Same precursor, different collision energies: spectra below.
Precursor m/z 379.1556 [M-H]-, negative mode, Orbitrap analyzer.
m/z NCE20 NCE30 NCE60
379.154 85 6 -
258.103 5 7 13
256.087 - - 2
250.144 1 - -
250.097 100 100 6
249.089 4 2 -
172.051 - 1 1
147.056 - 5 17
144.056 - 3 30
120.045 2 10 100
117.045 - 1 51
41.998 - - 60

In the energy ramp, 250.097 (C15H12N3O-) starts as the base peak and 120.045 (C7H6NO-) ends as it.
- So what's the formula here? C24H20N4O
- Structure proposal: O=C(NC(Cc1c[nH]c2ccccc12)c1nc2ccccc2[nH]1)c1ccccc1
